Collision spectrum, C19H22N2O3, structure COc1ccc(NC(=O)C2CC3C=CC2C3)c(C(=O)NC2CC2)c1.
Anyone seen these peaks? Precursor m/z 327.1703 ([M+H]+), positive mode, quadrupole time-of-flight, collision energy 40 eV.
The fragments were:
strong (>30%): 204.0655 [C11H10NO3+]
medium (5-30%): 150.0552 [C8H8NO2+] 93.0688 [C7H9+] 205.0734 [C11H11NO3+] 77.0369 [C6H5+] 176.0691 [C10H10NO2+]
weak (<5%): 121.0674 91.0539 [C7H7+]
Ion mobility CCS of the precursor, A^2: 270.4
